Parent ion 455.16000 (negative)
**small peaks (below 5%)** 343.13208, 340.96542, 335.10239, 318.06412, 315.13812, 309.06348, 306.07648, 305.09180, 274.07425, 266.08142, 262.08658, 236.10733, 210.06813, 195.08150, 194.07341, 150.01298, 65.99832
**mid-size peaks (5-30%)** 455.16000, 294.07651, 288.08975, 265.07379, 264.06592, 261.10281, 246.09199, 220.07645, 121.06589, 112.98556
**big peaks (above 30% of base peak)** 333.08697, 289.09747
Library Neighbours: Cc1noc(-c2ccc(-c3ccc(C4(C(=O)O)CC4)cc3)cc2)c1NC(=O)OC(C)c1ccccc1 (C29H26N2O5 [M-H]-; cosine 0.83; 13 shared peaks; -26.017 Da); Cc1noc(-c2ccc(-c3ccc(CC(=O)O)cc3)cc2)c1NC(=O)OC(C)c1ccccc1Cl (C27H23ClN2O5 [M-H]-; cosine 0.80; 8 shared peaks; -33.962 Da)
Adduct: [M-H]-
Neutral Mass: 456.1685
Formula: C27H24N2O5
Smiles: Cc1noc(-c2ccc(-c3ccc(CC(=O)O)cc3)cc2)c1NC(=O)OC(C)c1ccccc1
Instrument: Orbitrap ID-X
Collision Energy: NCE 20%
